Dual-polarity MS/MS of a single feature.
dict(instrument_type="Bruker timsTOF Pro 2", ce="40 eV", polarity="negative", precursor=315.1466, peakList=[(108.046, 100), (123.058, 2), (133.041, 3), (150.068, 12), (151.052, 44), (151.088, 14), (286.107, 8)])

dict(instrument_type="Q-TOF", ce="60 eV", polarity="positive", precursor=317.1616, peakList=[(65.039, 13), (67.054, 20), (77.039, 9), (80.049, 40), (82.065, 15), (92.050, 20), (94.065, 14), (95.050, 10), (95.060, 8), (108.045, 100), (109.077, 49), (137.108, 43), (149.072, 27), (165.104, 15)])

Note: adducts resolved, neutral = 316.1539 from 315.1466 as [M-H]-, 316.1543 from 317.1616 as [M+H]+.
{"formula": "C16H20N4O3", "fragments": "from the [M+H]+ precursor, 149.072 C8H9N2O+, 137.108 C8H13N2+, 109.077 C6H9N2+, 108.045 C6H6NO+, 80.049 C5H6N+", "smiles": "CCc1n[nH]c(=O)c(CNC(=O)c2cc(C)cc(O)n2)c1CC", "name": "N-[(5,6-diethyl-3-oxo-2,3-dihydropyridazin-4-yl)methyl]-6-hydroxy-4-methylpyridine-2-carboxamide"}
